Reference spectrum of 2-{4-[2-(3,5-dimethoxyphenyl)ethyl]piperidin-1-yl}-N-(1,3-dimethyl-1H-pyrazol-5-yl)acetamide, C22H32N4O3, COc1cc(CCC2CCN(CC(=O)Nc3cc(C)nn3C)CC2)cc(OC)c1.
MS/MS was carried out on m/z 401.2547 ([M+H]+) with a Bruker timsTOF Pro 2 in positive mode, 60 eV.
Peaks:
- INTENSE [above 30% of base peak]: 151.0761
- MODERATE [5-30%]: 91.0554, 96.0820, 110.0972, 121.0659, 177.0918, 190.0992, 262.1807
- FAINT [below 5%]: 77.0396, 175.0758, 176.0830, 189.0919
